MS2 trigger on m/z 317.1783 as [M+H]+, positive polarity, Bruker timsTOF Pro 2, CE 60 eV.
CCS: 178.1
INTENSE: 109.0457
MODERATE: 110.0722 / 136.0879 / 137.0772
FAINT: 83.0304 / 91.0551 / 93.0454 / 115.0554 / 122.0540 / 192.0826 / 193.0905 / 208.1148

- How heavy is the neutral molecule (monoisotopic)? 316.1699
- Best-fit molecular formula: C17H21FN4O
- What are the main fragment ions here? 192.0826 C11H11FNO+, 137.0772 C9H10F+, 109.0457 C7H6F+
- Which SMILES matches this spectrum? Cc1ccc(NCCNC(=O)C(C)(C)c2ccccc2F)nn1
